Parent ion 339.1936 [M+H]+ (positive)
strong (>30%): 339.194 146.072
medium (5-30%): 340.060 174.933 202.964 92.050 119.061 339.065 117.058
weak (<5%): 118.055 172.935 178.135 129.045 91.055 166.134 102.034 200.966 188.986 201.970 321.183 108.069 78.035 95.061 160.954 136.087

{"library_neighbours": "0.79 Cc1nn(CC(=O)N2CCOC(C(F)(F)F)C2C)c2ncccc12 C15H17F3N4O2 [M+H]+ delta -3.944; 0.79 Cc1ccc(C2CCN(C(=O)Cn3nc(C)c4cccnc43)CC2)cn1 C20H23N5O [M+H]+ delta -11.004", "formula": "C18H22N6O", "precursor_ion": "C18H23N6O+", "fragments": "178.135 C10H16N3+, 146.072 C8H8N3+, 129.045 C8H5N2+, 119.061 C7H7N2+, 118.055 C7H6N2+, 117.058 C8H7N+, 92.050 C6H6N+", "smiles": "Cc1nn(CC(=O)N2CCCC(c3ccnn3C)C2)c2ncccc12", "instrument": "Bruker timsTOF Pro 2", "collision_energy": "20/40/60 eV combined", "ccs": "171.3"}
